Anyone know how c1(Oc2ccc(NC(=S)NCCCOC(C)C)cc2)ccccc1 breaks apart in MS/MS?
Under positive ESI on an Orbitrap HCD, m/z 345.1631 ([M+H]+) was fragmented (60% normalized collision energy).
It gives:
(58.065) 1.00 = C3H8N+
(90.037) 0.82 = C3H8NS+
(76.076) 0.32 = C3H10NO+
(93.057) 0.15 = C6H7N+
(135.014) 0.13 = C7H5NS+
(228.048) 0.12 = C13H10NOS+
(73.011) 0.10 = C3H5S+
(186.091) 0.09 = C12H12NO+
